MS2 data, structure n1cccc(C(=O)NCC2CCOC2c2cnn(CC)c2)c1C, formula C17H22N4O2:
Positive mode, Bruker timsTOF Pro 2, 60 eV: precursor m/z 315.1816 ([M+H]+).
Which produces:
Strong:
92.0499 / 120.0449
Medium:
81.0455 / 94.0655 / 109.0765 / 119.0607 / 121.0763 / 77.0392 / 106.0655 / 107.0628 / 133.0768
Weak:
83.0499 / 80.0502 / 65.0393 / 79.0548 / 118.0528
